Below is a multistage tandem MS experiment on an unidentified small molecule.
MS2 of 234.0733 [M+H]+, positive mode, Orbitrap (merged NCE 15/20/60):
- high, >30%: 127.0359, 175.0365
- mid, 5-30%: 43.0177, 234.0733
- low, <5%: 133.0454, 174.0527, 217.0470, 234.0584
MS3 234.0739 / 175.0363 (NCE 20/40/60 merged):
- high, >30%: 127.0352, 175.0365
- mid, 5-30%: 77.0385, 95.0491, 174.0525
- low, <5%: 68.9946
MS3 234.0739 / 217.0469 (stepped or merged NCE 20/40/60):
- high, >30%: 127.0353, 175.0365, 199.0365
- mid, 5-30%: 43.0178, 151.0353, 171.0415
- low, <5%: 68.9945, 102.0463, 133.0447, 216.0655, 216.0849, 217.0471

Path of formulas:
C10H11F3NO2+, minus C2H5NO gives C8H6F3O+
C10H11F3NO2+, minus H3N gives C10H8F3O2+
formula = C10H10F3NO2
smiles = NC(CC(=O)O)c1ccc(C(F)(F)F)cc1
